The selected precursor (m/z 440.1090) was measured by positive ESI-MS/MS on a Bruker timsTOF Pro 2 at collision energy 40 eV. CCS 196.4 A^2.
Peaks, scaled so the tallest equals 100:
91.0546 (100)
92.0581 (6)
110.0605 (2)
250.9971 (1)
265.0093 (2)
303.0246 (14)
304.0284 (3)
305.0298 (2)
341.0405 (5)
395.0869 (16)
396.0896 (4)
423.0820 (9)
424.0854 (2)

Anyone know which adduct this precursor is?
[M+H]+
What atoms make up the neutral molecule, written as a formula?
C21H22BrN5O
Any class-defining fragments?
91.0546 = benzyl/tropylium
What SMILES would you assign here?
NC(=O)C1CCN(c2nnc(-c3cccc(Br)c3)n2Cc2ccccc2)CC1
